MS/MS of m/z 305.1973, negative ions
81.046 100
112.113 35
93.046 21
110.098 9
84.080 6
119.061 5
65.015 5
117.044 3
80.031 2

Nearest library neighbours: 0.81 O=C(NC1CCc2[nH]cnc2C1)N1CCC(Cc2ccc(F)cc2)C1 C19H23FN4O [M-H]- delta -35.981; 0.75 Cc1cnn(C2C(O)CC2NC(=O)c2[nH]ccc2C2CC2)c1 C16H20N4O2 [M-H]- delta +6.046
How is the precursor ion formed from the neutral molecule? [M-H]-
Mass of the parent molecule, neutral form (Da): 306.2056
Formulas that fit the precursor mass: C16H26N4O2 (-3.3 ppm), C14H25F3N4 (+4.7 ppm), C14H31N2O3P (-8.7 ppm); 14 CHNOPSFCl formulas within 10 ppm
Neutral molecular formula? C16H26N4O2
Product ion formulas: 112.113 C7H14N-; 110.098 C7H12N-; 93.046 C5H5N2-; 84.080 C5H10N-; 81.046 C4H5N2-
Structural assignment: CC(C)C1CN(C(=O)NC2CCc3[nH]cnc3C2)CCCO1
Instrument: Bruker timsTOF Pro 2
Collision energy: 60 eV
CCS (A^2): 172.7
